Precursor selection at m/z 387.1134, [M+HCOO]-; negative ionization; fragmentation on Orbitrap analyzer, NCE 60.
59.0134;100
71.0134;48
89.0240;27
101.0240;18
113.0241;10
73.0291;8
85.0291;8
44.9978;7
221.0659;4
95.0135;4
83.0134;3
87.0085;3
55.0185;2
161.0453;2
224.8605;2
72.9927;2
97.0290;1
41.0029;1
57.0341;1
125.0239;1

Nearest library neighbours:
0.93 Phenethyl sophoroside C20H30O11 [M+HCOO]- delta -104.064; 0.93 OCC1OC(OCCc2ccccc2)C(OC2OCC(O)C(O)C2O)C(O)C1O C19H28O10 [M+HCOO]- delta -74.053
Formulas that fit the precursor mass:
C13H21ClF2N2O4 (-1.7 ppm), C12H22O11 (-3.0 ppm), C14H16F2N4O4 (+3.6 ppm), C15H25Cl2FO3 (-3.7 ppm); 38 CHNOPSFCl formulas within 5 ppm
State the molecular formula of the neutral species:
C12H22O11
Precursor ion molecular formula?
C13H23O13-
Interpreted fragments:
89.0240 C3H5O3-, 71.0134 C3H3O2-, 59.0134 C2H3O2-
Loss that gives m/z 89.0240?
C10H18O10
